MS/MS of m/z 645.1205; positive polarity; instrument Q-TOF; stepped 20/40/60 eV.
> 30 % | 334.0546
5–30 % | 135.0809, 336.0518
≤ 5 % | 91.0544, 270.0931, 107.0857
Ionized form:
[2M+Na]+
What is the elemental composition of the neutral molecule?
C14H17NO3S2
Formula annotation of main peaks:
334.0546 C14H17NNaO3S2+; 135.0809 C9H11O+; 91.0544 C7H7+
SMILES:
CCOc1ccccc1CS(=O)(=O)Cc1csc(C)n1
